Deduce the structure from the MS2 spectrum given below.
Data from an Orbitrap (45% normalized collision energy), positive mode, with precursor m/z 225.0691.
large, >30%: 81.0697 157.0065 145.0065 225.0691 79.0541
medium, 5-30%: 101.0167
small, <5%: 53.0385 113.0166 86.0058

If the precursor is [M+H]+, then M = 225.0691 - 1.0073 = 224.0618 Da.
Against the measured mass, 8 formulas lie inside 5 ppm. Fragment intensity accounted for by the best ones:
C10H12N2O2S -0.6 ppm, 100%
C9H14ClFO3 +1.2 ppm, 60%
C18H8 -3.5 ppm, 52%
m/z 101.0167 fits C3H5N2S+ from C10H12N2O2S but has no sub-formula in C9H14ClFO3.
Highest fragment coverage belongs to C10H12N2O2S, which deviates by -0.6 ppm and has RDBE 6.
The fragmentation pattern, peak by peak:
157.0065 C5H5N2O2S+, loss of C5H8
145.0065 C4H5N2O2S+, loss of C6H8
101.0167 C3H5N2S+, loss of C7H8O2
81.0697 C6H9+, loss of C4H4N2O2S
79.0541 C6H7+, loss of C4H6N2O2S
53.0385 C4H5+, loss of C6H8N2O2S
In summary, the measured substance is O=C(O)c1cnc(N2CC3CCC2C3)s1, of composition C10H12N2O2S.
